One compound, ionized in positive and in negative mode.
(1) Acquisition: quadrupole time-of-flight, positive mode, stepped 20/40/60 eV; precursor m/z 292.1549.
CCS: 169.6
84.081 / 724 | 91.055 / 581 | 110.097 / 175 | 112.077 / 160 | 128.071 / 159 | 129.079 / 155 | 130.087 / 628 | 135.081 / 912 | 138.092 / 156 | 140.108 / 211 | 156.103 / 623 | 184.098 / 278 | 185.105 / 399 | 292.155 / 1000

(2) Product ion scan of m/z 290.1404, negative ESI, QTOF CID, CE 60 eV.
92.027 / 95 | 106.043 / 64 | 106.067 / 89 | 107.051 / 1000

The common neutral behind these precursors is 291.1476 from 292.1549 as [M+H]+, 291.1477 from 290.1404 as [M-H]-.
1. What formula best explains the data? C16H21NO4
2. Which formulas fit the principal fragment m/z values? from the [M+H]+ precursor, 156.103 C8H14NO2+, 135.081 C9H11O+, 130.087 C6H12NO2+, 91.055 C7H7+, 84.081 C5H10N+
3. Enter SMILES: Cc1cccc(OC(C)C(=O)N2CCC(C)(C(=O)O)C2)c1
4. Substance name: 3-methyl-1-[2-(3-methylphenoxy)propanoyl]pyrrolidine-3-carboxylic acid
